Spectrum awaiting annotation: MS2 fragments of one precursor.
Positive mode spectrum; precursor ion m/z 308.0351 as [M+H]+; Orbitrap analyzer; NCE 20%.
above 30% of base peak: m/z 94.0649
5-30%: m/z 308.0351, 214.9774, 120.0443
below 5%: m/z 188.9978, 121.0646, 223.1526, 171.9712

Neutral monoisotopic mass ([M+H]+): 308.0351 - 1.0073 = 307.0278 Da
We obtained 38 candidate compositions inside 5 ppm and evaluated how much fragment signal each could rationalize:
C13H11ClN3O2P +0.3 ppm, 99%
C14H11Cl2N3O -0.3 ppm, 99%
C8H8F2N5O4P -1.2 ppm, 99%
Parsimony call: C14H11Cl2N3O (-0.3 ppm, RDBE 10) beats C13H11ClN3O2P, which covers the fragments equally but needs more heteroatom kinds.
Product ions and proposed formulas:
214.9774 C8H5Cl2N2O+, loss of C6H7N
188.9978 C7H7Cl2N2+, loss of C7H5NO
120.0443 C7H6NO+, loss of C7H6Cl2N2
94.0649 C6H8N+, loss of C8H4Cl2N2O
All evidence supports C14H11Cl2N3O with the connectivity O=C(NN=Cc1cccc(Cl)c1Cl)Nc1ccccc1.
